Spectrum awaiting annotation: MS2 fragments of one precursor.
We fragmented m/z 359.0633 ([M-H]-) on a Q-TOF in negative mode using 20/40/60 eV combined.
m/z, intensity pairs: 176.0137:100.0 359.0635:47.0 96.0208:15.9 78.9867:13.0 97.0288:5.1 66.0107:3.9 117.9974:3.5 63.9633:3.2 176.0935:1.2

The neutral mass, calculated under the [M-H]- assumption, is 359.0633 + 1.0073 = 360.0706 Da.
Accurate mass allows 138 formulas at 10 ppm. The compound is C13H14F2N4O4S (+0.5 ppm, 8 rings plus double bonds).
Assigned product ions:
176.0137 C4H6N3O3S-, loss of C9H7F2NO
96.0208 C3H2N3O-, loss of C10H11F2NO3S
78.9867 CH3O2S-, loss of C12H10F2N4O2
66.0107 C2N3-, loss of C11H13F2NO4S
63.9633 O2S-, loss of C13H13F2N4O2
Which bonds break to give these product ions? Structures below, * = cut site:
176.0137 *Nc1nc(CS(C)(=O)=O)no1
96.0208 *Cc1noc(N*)n1
78.9867 *S(C)(=O)=O
Note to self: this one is N(C(=O)NCCc1cc(F)ccc1F)c1nc(CS(C)(=O)=O)no1, C13H14F2N4O4S.
